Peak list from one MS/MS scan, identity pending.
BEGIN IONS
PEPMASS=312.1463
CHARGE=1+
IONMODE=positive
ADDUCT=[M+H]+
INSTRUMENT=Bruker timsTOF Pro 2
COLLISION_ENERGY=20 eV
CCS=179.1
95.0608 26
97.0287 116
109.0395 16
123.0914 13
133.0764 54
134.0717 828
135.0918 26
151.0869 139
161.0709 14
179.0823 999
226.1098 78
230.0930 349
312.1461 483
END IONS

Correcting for [M+H]+, the parent compound comes out at 312.1463 - 1.0073 = 311.1390 Da.
The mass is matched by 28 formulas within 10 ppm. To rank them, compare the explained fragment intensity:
C16H17N5O2 +2.6 ppm, 99%
C13H18FN5O3 -1.1 ppm, 84%
C14H22N3O3P -2.7 ppm, 83%
C15H22ClN3O2 -3.3 ppm, 83%
C16H17N5O2 is favoured by the fragmentation data (+2.6 ppm; RDBE 11).
How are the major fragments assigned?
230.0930 C12H12N3O2+, loss of C4H6N2
179.0823 C9H11N2O2+, loss of C7H7N3
151.0869 C8H11N2O+, loss of C8H7N3O
134.0717 C7H8N3+, loss of C9H10N2O2
97.0287 C5H5O2+, loss of C11H13N5
Structure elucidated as Cn1cc(C2OCCC2C(=O)Nc2n[nH]c3ccccc23)cn1; its formula is C16H17N5O2.
Stereochemistry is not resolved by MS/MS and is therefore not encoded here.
